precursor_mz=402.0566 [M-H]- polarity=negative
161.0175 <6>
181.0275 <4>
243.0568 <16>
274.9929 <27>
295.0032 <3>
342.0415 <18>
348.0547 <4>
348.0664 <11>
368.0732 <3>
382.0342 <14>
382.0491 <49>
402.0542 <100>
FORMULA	C16H16F3N3O2S2
NEUTRAL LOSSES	FH (hydrogen fluoride) to 382.0491
SMILES	O=C(CNC(=O)c1c(-n2cccc2)sc2c1CCSC2)NCC(F)(F)F
INSTRUMENT	Bruker timsTOF Pro 2
COLLISION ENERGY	20 eV
CCS	189.9
